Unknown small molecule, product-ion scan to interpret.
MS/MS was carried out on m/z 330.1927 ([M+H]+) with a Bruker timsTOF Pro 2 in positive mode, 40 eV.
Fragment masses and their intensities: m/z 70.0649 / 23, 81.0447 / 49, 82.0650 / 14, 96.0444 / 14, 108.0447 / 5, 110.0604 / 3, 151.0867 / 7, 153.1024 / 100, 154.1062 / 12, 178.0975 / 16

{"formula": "C17H23N5O2", "groups": "amide; tertiary amine; pyridine; pyrrolidine; pyrazole", "smiles": "CN(C)Cc1cc(OC2CCN(C(=O)Cn3cccn3)C2)ccn1"}
